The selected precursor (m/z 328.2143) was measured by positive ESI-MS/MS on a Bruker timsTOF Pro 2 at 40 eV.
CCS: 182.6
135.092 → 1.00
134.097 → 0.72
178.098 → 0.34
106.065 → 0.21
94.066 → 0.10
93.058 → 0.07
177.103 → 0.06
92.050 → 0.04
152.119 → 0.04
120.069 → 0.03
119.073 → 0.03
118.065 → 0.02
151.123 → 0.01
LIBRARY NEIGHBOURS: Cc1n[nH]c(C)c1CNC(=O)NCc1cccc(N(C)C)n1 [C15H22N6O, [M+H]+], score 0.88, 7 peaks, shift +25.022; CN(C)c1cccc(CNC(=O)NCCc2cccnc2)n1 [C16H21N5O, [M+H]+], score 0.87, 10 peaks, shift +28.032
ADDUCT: [M+H]+
NEUTRAL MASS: 327.2059
CANDIDATE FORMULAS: C15H26FN5O2 (-0.1 ppm), C16H30N3O2P (-1.7 ppm), C18H25N5O (+3.4 ppm), C14H30FNO6 (+4.0 ppm), C15H31F2NO2S (+8.2 ppm); 15 CHNOPSFCl formulas within 10 ppm
FORMULA: C18H25N5O
SMILES: CCCC(NC(=O)NCc1cccc(N(C)C)n1)c1ccccn1
NAME: 3-{[6-(dimethylamino)pyridin-2-yl]methyl}-1-[1-(pyridin-2-yl)butyl]urea
